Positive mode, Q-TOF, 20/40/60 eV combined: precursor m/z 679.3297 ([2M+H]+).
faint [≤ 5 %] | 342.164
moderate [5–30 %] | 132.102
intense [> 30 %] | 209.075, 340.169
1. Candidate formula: C16H25N3O3S
2. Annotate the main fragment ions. 340.169 C16H26N3O3S+, 209.075 C10H13N2OS+, 132.102 C6H14NO2+
3. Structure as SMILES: O1CCN(C(=O)Nc2nc3c(s2)CCCCCC3)CC1COC
